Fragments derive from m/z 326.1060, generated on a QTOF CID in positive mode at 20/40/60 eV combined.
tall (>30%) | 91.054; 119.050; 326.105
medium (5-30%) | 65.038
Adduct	[M+H]+
Formula	C18H16ClN3O
Groups	amide, benzene ring, pyrazole, aryl chloride
Smiles	Cc1ccccc1C(=O)Nc1cnn(-c2ccc(Cl)cc2)c1C
